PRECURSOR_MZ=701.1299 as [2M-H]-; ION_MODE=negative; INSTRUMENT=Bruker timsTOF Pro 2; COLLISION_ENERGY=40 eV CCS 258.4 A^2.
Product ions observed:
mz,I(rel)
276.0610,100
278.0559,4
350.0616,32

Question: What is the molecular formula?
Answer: C17H18ClNO3S
Question: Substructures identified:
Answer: carboxylic acid; alcohol; tertiary amine; benzene ring; pyrrolidine; thiophene; aryl chloride
Question: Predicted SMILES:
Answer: O=C(O)c1cccc(CN2CC(CO)C(c3ccsc3)C2)c1Cl
Question: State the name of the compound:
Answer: 2-chloro-3-{[(3S,4R)-3-(hydroxymethyl)-4-(thiophen-3-yl)pyrrolidin-1-yl]methyl}benzoic acid
